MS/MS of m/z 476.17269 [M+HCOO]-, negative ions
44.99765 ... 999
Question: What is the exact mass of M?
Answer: 431.1740
Question: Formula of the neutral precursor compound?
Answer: C19H25N7O3S
Question: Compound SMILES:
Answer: Cc1nn(C)c(C)c1S(=O)(=O)N1CCC(COc2ccc3nnc(C4CC4)n3n2)C1
Question: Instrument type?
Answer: Orbitrap ID-X
Question: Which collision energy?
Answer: NCE 60
